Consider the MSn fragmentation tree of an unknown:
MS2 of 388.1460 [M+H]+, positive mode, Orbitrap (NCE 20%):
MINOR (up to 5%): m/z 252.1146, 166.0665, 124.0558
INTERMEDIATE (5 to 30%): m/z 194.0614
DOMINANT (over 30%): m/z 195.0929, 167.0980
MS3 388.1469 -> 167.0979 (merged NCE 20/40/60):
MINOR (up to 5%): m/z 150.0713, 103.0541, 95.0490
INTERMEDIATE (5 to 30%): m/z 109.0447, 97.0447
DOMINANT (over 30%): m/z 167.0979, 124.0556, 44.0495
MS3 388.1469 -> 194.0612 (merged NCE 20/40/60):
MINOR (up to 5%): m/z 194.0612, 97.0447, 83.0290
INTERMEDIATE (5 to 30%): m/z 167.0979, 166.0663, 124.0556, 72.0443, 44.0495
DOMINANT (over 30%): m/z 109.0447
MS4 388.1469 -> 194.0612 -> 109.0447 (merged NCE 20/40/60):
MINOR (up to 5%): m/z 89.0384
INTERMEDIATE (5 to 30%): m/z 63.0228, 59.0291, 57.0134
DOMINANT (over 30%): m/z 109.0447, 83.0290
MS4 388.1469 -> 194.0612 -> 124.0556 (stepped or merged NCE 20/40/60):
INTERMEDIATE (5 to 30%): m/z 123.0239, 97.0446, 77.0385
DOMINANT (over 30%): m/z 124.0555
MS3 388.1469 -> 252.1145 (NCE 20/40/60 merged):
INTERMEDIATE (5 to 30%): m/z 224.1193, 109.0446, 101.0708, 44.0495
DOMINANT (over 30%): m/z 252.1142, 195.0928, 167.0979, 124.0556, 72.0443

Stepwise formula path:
C20H20F2N3O3+ -(C11H8FNO3)-> C9H12FN2+
C20H20F2N3O3+ -(C10H11FN2O)-> C10H9FNO2+ -(C3H3NO2)-> C7H6F+
C20H20F2N3O3+ -(C10H11FN2O)-> C10H9FNO2+ -(C3H2O2)-> C7H7FN+
C20H20F2N3O3+ -(C8H5FO)-> C12H15FN3O2+
{"formula": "C20H19F2N3O3", "smiles": "O=C(Cc1cccc(F)c1)NCC(=O)N1CCNC(=O)C1c1ccccc1F", "name": "2-(3-fluorophenyl)-N-{2-[2-(2-fluorophenyl)-3-oxopiperazin-1-yl]-2-oxoethyl}acetamide"}
